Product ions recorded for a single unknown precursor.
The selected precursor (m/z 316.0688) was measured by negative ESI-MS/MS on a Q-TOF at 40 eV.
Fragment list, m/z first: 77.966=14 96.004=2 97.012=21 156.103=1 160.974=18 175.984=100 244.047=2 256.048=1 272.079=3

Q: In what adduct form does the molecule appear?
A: [M-H]-
Q: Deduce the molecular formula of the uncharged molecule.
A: C13H19NO4S2
Q: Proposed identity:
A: 3-{1-[(3-methylthiophen-2-yl)sulfonyl]piperidin-4-yl}propanoic acid
Q: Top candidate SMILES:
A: C1CN(S(=O)(=O)c2sccc2C)CCC1CCC(=O)O
